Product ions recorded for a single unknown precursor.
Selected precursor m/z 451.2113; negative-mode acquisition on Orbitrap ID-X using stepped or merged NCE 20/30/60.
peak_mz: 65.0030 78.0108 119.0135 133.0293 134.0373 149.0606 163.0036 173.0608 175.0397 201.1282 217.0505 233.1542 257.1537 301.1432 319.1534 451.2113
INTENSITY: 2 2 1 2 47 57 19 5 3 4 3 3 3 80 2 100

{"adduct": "[M-H]-", "neutral_mass": "452.2199", "formula": "C27H32O6", "rdbe": "12", "groups": "ketone; phenol; methoxy; benzene ring; prenyl", "smiles": "C=C(C)C(CC=C(C)C)Cc1c(O)cc(OC)c2c1OC(c1ccc(O)cc1OC)CC2=O", "name": "(2S)-2'-methoxykurarinone"}
